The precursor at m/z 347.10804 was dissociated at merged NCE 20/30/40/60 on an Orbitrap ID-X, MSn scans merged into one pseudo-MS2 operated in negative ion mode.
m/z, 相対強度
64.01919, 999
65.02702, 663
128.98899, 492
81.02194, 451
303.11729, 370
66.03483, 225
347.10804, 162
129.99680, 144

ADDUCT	[M-H]-
FORMULA	C17H20N2O4S
NEUTRAL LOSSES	CO2 (carbon dioxide) to 303.11729
SMILES	c1c(S(=O)(=O)N(Cc2ccccc2)C(C)C2CC2)c[nH]c1C(=O)O
